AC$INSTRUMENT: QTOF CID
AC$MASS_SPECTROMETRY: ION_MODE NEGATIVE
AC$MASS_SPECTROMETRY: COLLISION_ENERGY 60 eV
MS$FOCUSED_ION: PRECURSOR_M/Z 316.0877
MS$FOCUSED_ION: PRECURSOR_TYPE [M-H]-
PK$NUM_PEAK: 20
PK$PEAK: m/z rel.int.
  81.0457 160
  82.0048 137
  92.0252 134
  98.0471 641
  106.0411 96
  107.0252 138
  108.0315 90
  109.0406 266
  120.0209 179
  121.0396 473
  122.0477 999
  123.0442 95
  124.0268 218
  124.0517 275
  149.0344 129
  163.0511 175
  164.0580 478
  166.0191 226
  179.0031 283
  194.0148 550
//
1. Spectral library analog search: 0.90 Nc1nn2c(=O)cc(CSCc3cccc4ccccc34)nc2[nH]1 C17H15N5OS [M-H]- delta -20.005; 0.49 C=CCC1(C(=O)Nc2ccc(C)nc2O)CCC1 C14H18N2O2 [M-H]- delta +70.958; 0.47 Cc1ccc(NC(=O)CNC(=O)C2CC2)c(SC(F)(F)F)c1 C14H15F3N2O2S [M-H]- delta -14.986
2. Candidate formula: C14H15N5O2S
3. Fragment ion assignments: 194.0148 C6H4N5OS-, 164.0580 C6H6N5O-, 122.0477 C4H4N5-
4. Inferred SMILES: COc1cccc(CSCc2cc(=O)n3nc(N)[nH]c3n2)c1
5. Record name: 2-amino-5-({[(3-methoxyphenyl)methyl]sulfanyl}methyl)-3H,7H-[1,2,4]triazolo[1,5-a]pyrimidin-7-one
